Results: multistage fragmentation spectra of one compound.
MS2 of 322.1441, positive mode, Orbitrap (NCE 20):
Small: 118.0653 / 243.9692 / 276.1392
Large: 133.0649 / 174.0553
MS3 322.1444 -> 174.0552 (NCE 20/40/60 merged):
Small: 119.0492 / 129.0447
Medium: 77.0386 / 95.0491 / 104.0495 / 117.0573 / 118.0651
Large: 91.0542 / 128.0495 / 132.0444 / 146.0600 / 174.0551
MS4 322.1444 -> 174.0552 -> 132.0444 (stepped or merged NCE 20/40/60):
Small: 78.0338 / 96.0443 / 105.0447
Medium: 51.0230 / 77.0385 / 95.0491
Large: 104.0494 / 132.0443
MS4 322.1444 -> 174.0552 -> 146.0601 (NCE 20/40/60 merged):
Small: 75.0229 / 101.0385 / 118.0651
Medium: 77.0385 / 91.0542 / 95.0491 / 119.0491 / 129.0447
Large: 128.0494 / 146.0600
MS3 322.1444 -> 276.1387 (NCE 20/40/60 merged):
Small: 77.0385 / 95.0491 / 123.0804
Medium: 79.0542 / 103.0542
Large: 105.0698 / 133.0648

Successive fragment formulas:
C20H20NO3+ -(C10H12O)-> C10H8NO2+ -(C2H2O)-> C8H6NO+
C20H20NO3+ -(C10H12O)-> C10H8NO2+ -(CO)-> C9H8NO+
C20H20NO3+ -(CH2O2)-> C19H18NO+
Q: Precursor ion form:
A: [M+H]+
Q: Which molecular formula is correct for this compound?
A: C20H19NO3
Q: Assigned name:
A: Auxinole
Q: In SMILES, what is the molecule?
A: OC(=O)C(CC(=O)c1ccc(C)cc1C)c1c[nH]c2ccccc12
